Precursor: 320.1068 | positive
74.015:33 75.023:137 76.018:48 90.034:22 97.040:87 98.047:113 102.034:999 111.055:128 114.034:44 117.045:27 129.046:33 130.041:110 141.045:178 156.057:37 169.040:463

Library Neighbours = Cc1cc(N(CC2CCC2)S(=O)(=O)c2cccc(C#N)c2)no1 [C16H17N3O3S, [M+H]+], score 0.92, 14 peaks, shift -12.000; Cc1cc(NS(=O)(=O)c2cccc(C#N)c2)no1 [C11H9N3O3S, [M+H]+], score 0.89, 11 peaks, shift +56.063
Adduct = [M+H]+
Formula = C15H17N3O3S
Smiles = Cc1cc(N(CC(C)C)S(=O)(=O)c2cccc(C#N)c2)no1
Name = 3-cyano-N-(5-methyl-1,2-oxazol-3-yl)-N-(2-methylpropyl)benzene-1-sulfonamide
Instrument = Bruker timsTOF Pro 2
Collision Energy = 60 eV
Ccs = 173.0
